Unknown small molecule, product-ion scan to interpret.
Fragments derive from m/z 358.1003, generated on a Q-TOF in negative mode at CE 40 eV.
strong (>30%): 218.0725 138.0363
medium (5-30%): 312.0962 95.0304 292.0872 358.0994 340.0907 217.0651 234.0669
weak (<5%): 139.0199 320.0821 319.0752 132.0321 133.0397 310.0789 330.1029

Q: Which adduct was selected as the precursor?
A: [M-H]-
Q: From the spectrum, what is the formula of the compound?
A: C21H14FN3O2
Q: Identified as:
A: 3-fluoro-N-[2-(3-oxo-3,4-dihydroquinoxalin-2-yl)phenyl]benzamide
Q: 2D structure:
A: O=C(Nc1ccccc1-c1nc2ccccc2[nH]c1=O)c1cccc(F)c1
